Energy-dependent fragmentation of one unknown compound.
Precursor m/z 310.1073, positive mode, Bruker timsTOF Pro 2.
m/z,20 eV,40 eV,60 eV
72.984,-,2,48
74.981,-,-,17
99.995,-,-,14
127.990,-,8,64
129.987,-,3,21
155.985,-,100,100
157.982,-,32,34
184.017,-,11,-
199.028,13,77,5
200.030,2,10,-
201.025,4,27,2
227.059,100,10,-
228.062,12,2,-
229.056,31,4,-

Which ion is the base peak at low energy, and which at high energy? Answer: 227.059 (C10H12ClN2O2+) and 155.985 (C6H3ClNO2+), respectively.
Adduct: [M+H]+
Fragments: 227.059 C10H12ClN2O2+; 199.028 C8H8ClN2O2+; 184.017 C8H7ClNO2+; 155.985 C6H3ClNO2+; 127.990 C5H3ClNO+; 99.995 C4H3ClN+
Formula: C13H16ClN5O2
Smiles: CCOc1ncc(C(=O)NCCn2cnnc2C)cc1Cl
Name: 5-chloro-6-ethoxy-N-[2-(3-methyl-4H-1,2,4-triazol-4-yl)ethyl]pyridine-3-carboxamide
